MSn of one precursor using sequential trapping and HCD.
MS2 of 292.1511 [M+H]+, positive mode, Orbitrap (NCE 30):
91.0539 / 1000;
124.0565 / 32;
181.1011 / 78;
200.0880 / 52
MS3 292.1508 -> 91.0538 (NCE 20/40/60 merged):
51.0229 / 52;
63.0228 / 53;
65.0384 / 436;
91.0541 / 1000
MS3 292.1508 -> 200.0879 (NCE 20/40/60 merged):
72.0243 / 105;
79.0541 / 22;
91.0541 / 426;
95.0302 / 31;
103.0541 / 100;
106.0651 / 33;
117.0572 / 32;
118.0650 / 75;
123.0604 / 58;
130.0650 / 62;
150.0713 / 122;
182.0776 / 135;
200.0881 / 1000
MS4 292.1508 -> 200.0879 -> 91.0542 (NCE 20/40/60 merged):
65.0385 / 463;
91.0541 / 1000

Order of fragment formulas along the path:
C17H20F2NO+ -(C10H13F2NO)-> C7H7+
C17H20F2NO+ -(C7H8)-> C10H12F2NO+ -(C3H5F2NO)-> C7H7+
- Formula: C17H19F2NO
- Enter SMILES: OCC(F)(F)CN(Cc1ccccc1)Cc1ccccc1
